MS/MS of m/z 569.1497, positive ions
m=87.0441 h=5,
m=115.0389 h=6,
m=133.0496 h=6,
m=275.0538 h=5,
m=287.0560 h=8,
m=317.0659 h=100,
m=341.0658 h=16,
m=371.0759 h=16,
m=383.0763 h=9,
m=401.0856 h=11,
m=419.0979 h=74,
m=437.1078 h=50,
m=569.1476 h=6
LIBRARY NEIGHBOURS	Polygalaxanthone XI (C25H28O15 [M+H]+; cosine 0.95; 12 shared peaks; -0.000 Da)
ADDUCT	[M+H]+
CANDIDATE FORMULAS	C25H28O15 (-0.7 ppm), C31H17F5N6 (-1.9 ppm), C33H29ClN2OS2 (+2.5 ppm), C23H18F6N8O3 (+3.2 ppm), C22H32Cl2F5N2O3P (-4.1 ppm); 395 CHNOPSFCl formulas within 5 ppm
FORMULA	C25H28O15
PRECURSOR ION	C25H29O15+
FRAGMENTS	437.1078 C20H21O11+; 419.0979 C20H19O10+; 401.0856 C20H17O9+; 383.0763 C20H15O8+; 371.0759 C19H15O8+; 341.0658 C18H13O7+; 317.0659 C16H13O7+; 287.0560 C15H11O6+
NEUTRAL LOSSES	C5H8O4 (an anhydropentose) to 437.1078
NP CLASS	Shikimates and Phenylpropanoids; Xanthones; Plant xanthones
NAME	Polygalaxanthone III
SMILES	COc1cc2c(=O)c3c(O)c(C4OC(COC5OCC(O)(CO)C5O)C(O)C(O)C4O)c(O)cc3oc2cc1O
MAIN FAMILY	Polygalaceae
INSTRUMENT	Orbitrap ID-X
COLLISION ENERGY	NCE 15%
